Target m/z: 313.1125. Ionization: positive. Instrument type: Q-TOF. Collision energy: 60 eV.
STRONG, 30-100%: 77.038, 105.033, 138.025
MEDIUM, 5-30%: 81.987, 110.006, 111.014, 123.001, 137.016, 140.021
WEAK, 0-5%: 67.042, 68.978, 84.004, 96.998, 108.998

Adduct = [M+H]+
Neutral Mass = 312.1045
Precursor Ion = C16H17N4OS+
Fragments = 138.025 C6H6N2S+, 137.016 C6H5N2S+, 123.001 C5H3N2S+, 111.014 C5H5NS+, 110.006 C5H4NS+, 105.033 C7H5O+, 81.987 C4H2S+, 77.038 C6H5+
Formula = C16H16N4OS
Smiles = CN(Cc1nc(-c2cnn(C)c2)cs1)C(=O)c1ccccc1
